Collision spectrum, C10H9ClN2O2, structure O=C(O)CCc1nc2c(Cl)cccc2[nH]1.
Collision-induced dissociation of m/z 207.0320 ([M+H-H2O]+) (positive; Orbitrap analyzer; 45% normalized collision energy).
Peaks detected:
- 126.010		9
- 138.011		4
- 143.060		3
- 144.068		7
- 165.022		100
- 179.037		43
- 207.032		8
